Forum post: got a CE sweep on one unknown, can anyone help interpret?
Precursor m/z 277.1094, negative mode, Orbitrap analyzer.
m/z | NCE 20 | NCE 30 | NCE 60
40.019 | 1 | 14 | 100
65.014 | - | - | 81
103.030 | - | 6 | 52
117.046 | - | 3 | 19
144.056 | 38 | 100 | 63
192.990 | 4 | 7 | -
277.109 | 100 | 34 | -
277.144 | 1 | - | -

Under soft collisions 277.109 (C16H13N4O-) leads; under hard collisions 40.019 (C2H2N-) leads.
ADDUCT: [M-H]-
FRAGMENTS: 144.056 C8H6N3-, 65.014 C3HN2-, 40.019 C2H2N-
FORMULA: C16H14N4O
SMILES: O=C(NCc1ccccc1)c1cc(-c2ccncc2)n[nH]1
